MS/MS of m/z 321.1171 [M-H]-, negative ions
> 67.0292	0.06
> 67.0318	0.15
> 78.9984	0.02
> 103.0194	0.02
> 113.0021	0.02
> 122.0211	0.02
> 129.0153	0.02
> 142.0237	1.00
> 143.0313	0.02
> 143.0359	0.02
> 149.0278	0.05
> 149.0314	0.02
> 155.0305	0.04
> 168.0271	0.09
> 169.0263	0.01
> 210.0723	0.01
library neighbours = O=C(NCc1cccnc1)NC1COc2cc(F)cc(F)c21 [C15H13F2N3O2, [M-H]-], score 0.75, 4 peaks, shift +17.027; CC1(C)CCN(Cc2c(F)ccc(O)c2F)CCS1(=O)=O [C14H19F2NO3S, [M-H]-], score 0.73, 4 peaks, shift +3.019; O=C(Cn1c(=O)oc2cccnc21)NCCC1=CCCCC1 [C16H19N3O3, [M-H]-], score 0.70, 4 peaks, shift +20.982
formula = C15H16F2N4O2
fragments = 168.0271 C8H4F2NO-; 67.0292 C3H3N2-
rdbe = 9
smiles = O=C(NCCCn1ccnc1)NC1COc2cc(F)cc(F)c21
instrument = Bruker timsTOF Pro 2
collision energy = 60 eV
ccs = 168.5
